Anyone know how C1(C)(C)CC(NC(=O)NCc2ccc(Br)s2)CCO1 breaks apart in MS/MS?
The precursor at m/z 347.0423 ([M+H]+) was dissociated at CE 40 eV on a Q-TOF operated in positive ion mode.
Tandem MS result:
174.9191  999 | 67.0557  928 [C5H7+] | 95.0856  628 [C7H11+] | 246.9339  66
Ion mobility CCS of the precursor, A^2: 236.1
